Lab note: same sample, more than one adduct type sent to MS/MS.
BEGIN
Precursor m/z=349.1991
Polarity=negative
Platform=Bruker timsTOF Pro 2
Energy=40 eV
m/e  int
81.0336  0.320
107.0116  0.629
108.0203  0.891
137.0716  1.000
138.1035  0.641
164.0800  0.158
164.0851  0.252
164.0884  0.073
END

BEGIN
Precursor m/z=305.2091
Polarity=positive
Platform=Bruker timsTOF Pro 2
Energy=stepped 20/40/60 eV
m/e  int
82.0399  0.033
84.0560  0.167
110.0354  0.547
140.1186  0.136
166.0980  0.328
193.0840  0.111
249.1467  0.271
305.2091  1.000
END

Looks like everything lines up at 304.2009 from 349.1991 as [M+HCOO]-, 304.2018 from 305.2091 as [M+H]+ neutral.
State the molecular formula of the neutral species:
C15H24N6O
Main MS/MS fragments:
from the [M+H]+ precursor, 249.1467 C11H17N6O+; 166.0980 C8H12N3O+; 140.1186 C7H14N3+; 110.0354 C4H4N3O+; 84.0560 C3H6N3+
Resolved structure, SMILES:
n1cc(NC(=O)Nc2cnn(CC(C)C)c2)cn1CC(C)C
Known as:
1,3-bis[1-(2-methylpropyl)-1H-pyrazol-4-yl]urea
